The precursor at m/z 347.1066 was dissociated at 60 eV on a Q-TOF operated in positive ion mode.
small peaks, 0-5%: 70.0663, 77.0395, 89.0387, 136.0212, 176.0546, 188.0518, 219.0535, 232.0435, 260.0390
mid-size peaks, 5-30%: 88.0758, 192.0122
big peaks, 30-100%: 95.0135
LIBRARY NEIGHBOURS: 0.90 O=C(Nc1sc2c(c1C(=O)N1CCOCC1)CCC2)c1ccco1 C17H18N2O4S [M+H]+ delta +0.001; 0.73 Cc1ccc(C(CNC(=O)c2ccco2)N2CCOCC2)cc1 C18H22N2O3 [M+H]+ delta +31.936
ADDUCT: [M+H]+
FORMULA: C17H18N2O4S
FRAGMENTS: 192.0122 C9H6NO2S+, 95.0135 C5H3O2+, 88.0758 C4H10NO+
RDBE: 10
SMILES: O=C(Nc1sc2c(c1C(=O)N1CCC(O)C1)CCC2)c1ccco1
